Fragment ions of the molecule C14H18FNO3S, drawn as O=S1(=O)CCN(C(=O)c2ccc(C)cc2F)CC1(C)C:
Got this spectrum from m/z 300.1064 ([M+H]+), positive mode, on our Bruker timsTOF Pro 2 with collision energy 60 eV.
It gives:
m/z 83.030, Int. 30
m/z 89.039, Int. 4 C7H5+
m/z 109.045, Int. 100 C7H6F+
m/z 137.040, Int. 77 C8H6FO+
m/z 144.080, Int. 2 C10H10N+
Ion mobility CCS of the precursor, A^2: 164.8
